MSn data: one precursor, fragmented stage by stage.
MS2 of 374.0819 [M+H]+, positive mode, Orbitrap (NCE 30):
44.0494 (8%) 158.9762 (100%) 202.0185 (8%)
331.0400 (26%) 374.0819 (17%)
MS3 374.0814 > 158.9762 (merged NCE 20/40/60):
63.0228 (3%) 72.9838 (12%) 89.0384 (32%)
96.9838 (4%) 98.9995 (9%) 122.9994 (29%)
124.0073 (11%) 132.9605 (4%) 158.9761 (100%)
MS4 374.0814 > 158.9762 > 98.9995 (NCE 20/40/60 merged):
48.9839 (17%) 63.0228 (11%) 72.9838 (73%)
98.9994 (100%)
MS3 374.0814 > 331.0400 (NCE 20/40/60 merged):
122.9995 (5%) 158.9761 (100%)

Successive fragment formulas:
C19H18Cl2N3O+ -(C12H13N3O)-> C7H5Cl2+ -(C2HCl)-> C5H4Cl+
C19H18Cl2N3O+ -(C2H5N)-> C17H13Cl2N2O+
1. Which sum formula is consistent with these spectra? C19H17Cl2N3O
2. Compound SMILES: CN1CC(c2nc3ccccc3n2Cc2ccc(Cl)c(Cl)c2)CC1=O
